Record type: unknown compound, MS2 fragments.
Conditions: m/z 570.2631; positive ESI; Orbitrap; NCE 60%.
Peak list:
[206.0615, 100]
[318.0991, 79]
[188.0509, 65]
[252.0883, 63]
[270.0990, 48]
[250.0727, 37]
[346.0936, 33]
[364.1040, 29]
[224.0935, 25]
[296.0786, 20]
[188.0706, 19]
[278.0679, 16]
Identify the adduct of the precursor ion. [M+H]+. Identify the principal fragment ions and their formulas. 318.0991 C17H12N5O2+; 206.0615 C11H9FNO2+; 188.0509 C11H7FNO+. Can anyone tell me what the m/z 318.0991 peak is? C17H12N5O2+. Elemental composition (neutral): C31H32FN7O3. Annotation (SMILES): CN(C)C(=O)c1cc2cnc(Nc3ccc(NC(=O)C4(C(=O)Nc5ccc(F)cc5)CC4)cc3)nc2n1C1CCCC1. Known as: CDK9-IN-8.
